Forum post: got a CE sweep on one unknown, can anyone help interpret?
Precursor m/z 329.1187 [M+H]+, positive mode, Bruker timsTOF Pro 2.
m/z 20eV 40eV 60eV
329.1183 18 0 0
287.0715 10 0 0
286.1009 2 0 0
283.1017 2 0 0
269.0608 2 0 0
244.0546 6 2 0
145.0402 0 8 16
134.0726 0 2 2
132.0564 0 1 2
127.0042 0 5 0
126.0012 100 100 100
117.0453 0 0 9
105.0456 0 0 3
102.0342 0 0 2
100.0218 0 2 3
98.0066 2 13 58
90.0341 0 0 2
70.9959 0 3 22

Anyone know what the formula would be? C15H16N6OS. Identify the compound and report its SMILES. Cc1ncsc1C(=O)Nc1ccccc1-c1nnnn1C(C)C. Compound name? 4-methyl-N-{2-[1-(propan-2-yl)-1H-1,2,3,4-tetrazol-5-yl]phenyl}-1,3-thiazole-5-carboxamide.
